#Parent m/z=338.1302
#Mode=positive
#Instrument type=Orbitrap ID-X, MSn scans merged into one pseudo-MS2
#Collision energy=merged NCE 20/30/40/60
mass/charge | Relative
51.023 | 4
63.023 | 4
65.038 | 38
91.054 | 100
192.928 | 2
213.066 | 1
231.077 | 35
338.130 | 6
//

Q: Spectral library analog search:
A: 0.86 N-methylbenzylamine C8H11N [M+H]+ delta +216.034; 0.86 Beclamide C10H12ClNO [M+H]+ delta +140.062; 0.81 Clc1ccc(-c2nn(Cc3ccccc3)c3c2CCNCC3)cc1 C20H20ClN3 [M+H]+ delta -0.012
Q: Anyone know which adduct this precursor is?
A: [M+H]+
Q: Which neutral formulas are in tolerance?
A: C10H18F2N7O2P (+0.5 ppm), C20H20NO2P (-0.7 ppm), C13H21ClF5NO (-0.8 ppm), C19H16FN3O2 (+0.8 ppm), C22H15N3O (+4.2 ppm); 31 CHNOPSFCl formulas within 5 ppm
Q: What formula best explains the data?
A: C19H16FN3O2
Q: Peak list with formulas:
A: 91.054 C7H7+
Q: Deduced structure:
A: CN(C(=O)c1ccc(=O)n(Cc2ccccc2)n1)c1ccc(F)cc1
